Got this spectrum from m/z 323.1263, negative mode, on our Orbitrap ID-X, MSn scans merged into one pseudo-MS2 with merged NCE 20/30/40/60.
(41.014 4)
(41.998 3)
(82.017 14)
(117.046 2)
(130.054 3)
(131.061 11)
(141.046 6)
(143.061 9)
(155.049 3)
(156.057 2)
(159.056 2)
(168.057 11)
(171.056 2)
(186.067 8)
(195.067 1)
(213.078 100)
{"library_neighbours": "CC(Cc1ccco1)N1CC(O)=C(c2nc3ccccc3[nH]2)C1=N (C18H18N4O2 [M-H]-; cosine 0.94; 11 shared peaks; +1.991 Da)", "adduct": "[M-H]-", "candidate_formulas": "C16H16N6O2 (+0.3 ppm), C13H25FN2O2S2 (-1.8 ppm), C11H19F3N6S (-2.5 ppm), C10H22Cl2N8 (-2.7 ppm); 27 CHNOPSFCl formulas within 5 ppm", "formula": "C16H16N6O2", "precursor_ion": "C16H15N6O2-", "smiles": "Cc1noc(CCN2CC(O)=C(c3nc4ccccc4[nH]3)C2=N)n1"}
